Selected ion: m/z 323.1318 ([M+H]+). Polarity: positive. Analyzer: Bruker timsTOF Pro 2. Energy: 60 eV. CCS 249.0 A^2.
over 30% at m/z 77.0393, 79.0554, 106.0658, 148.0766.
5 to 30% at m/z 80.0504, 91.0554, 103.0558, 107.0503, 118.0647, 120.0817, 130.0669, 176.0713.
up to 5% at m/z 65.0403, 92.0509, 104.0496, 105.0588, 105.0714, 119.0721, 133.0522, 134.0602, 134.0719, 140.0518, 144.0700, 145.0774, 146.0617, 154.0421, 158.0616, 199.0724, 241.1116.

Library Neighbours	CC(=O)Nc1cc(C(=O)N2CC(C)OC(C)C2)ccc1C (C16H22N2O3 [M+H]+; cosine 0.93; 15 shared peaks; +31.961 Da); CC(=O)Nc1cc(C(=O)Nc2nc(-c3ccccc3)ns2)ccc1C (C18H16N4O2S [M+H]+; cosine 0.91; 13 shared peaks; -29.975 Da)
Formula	C15H16F2N4O2
Precursor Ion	C15H17F2N4O2+
Rdbe	9
Smiles	CC(=O)Nc1cc(C(=O)Nc2cnn(C)c2C(F)F)ccc1C
